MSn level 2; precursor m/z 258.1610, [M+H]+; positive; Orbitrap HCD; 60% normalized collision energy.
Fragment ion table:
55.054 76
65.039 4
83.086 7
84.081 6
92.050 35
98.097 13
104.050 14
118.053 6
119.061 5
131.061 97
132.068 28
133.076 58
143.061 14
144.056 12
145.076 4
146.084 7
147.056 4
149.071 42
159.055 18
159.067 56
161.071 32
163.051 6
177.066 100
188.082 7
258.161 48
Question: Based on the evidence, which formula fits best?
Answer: C15H19N3O
Question: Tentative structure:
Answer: CC1CCCN(C(=O)c2cccc3ncn(C)c23)C1
